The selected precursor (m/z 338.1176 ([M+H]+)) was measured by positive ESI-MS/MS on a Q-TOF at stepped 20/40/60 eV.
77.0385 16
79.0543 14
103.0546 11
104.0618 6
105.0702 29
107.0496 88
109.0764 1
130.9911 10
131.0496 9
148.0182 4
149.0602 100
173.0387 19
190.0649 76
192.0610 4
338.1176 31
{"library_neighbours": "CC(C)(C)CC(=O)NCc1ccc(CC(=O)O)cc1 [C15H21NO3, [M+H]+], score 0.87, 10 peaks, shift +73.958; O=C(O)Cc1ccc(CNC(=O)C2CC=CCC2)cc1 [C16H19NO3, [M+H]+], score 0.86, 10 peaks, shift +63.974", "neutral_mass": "337.1096", "formula": "C15H19N3O4S", "fragments": "149.0602 C9H9O2+; 107.0496 C7H7O+; 105.0702 C8H9+", "diagnostic_ions": "77.0385 = phenyl", "groups": "carboxylic acid; sulfonamide; benzene ring; imidazole", "smiles": "CC(C)n1cnc(S(=O)(=O)NCc2ccc(CC(=O)O)cc2)c1"}
